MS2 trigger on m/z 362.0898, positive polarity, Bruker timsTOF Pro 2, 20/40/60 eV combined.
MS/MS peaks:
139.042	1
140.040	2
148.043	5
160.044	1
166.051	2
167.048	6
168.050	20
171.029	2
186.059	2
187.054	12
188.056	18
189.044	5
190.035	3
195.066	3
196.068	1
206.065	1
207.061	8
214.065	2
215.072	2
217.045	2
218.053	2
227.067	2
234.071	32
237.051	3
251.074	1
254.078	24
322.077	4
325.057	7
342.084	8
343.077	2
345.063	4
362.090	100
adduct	[M+H]+
formula	C13H14F3N5O2S
smiles	CN(C)S(=O)(=O)c1cnn(-c2ccc(C(=N)N)c(C(F)(F)F)c2)c1
